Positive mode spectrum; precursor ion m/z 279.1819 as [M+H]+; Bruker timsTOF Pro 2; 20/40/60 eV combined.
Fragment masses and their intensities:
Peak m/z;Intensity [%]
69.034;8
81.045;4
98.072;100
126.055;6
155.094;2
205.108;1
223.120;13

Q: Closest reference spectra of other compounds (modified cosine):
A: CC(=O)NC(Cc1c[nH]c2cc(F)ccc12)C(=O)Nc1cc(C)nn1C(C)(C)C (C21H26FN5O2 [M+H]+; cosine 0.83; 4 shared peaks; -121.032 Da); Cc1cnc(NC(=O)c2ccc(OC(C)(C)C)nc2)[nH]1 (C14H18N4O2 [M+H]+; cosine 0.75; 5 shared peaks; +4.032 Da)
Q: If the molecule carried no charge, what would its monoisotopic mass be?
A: 278.1743
Q: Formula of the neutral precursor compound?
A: C14H22N4O2
Q: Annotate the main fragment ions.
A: 223.120 C10H15N4O2+; 98.072 C4H8N3+; 69.034 C4H5O+
Q: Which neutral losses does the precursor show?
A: C4H8 (butene) to 223.120
Q: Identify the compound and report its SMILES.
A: N(CC(=O)Nc1cc(C)nn1C(C)(C)C)C(=O)C1CC1
